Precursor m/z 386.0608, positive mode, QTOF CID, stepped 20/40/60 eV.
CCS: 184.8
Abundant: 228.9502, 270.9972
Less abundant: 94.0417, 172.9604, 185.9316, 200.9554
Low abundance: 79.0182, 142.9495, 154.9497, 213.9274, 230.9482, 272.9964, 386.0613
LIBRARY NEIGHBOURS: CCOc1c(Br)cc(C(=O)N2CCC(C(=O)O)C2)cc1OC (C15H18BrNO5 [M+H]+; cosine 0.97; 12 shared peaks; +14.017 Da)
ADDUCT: [M+H]+
FORMULA: C16H20BrNO5
SMILES: CCCOc1c(Br)cc(C(=O)N2CCCC2C(=O)O)cc1OC
